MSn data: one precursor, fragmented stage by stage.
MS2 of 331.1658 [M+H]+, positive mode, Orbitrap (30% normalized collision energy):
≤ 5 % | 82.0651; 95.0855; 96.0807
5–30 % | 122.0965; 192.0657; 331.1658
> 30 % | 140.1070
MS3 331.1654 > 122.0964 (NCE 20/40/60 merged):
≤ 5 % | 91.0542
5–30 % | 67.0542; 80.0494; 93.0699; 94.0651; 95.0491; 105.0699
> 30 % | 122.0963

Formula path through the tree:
C18H23N2O4+ -(C10H11NO4)-> C8H12N+
1. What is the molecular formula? C18H22N2O4
2. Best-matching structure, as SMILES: C(=O)(OC)c1cc2cc(NC(=O)CCC3CCNCC3)ccc2o1
3. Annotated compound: methyl 5-[3-(piperidin-4-yl)propanamido]-1-benzofuran-2-carboxylate
